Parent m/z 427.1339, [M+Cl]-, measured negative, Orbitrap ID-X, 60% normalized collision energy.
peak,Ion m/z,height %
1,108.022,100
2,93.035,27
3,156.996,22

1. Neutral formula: C25H20N4O
2. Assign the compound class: Organoheterocyclic compounds > Quinolines and derivatives > Quinoline carboxamides
3. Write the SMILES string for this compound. O=C(NCCc1c[nH]c2ccccc12)c1cc(-c2cccnc2)nc2ccccc12
